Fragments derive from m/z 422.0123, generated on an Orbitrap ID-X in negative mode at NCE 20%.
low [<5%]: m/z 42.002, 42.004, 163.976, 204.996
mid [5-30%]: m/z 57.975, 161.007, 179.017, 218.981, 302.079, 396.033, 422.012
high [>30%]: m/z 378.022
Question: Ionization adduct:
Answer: [M-H]-
Question: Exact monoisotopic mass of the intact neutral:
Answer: 423.0211
Question: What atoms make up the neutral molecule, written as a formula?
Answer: C19H12F3NO3S2
Question: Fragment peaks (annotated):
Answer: 378.022 C18H11F3NOS2-; 302.079 C17H11F3NO-; 179.017 C9H7O2S-; 161.007 C9H5OS-; 57.975 CNS-
Question: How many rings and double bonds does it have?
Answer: 13
Question: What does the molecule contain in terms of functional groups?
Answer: carboxylic acid, lactam, thioether, benzene ring, trifluoromethyl
Question: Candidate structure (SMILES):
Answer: O=C(O)c1ccc(C=C2SC(=S)N(Cc3cccc(C(F)(F)F)c3)C2=O)cc1
Question: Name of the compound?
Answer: CY-09
